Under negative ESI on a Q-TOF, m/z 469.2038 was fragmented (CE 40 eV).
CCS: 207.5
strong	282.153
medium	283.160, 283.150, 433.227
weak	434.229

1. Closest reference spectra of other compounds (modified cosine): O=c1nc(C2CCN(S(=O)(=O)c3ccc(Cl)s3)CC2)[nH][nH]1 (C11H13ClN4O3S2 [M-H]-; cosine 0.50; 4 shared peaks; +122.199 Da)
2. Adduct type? [M+Cl]-
3. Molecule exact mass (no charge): 434.2352
4. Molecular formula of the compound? C22H34N4O3S
5. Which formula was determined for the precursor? C22H34ClN4O3S-
6. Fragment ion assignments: 433.227 C22H33N4O3S-, 282.153 C15H24NO2S-
7. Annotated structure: C1OCCC1c1nnc(CNS(=O)(=O)c2c(C(C)C)cc(C(C)C)cc2C(C)C)[nH]1
